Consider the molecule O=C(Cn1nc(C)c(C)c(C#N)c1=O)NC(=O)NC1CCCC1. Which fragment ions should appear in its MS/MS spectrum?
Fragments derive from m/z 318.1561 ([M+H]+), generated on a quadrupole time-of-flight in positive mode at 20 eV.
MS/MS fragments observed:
190.062/100.0 <C9H8N3O2+>
162.067/33.4 <C8H8N3O+>
207.089/7.8 <C9H11N4O2+>
